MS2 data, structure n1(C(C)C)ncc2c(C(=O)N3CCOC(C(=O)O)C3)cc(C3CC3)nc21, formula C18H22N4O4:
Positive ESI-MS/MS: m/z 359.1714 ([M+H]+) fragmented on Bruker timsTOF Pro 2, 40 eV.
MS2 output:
> 30 %: 317.125,289.130,186.067 | 5–30 %: 359.171,188.082,185.083,160.087,158.072
